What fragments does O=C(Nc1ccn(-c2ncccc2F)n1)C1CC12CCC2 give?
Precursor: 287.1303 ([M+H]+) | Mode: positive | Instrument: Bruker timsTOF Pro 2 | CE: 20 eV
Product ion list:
81.070	5
109.065	4
179.073	61
189.058	4
191.073	2
203.073	3
205.052	21
241.089	12
245.120	8
259.099	35
269.120	45
287.131	100
CCS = 167.3
